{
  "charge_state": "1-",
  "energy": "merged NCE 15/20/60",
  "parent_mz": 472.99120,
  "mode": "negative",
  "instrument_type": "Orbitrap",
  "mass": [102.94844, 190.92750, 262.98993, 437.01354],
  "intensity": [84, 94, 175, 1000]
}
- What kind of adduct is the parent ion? [M+Cl]-
- Neutral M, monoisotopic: 438.0208
- What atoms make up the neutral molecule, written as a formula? C19H16Cl2N2O4S
- Which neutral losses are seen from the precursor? ClH (hydrogen chloride) to 437.01354
- RDBE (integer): 12
- Predicted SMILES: CN(Cc1ccco1)S(=O)(=O)c1ccc(C(=O)Nc2cc(Cl)ccc2Cl)cc1
